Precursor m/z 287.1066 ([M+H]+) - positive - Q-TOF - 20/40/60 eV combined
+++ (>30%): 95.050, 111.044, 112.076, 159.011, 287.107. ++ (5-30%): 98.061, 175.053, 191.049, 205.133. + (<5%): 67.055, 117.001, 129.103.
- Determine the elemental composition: C12H18N2O4S
- Structure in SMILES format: Cc1cc(S(=O)(=O)NCC2(C)CCC(=O)N2)c(C)o1
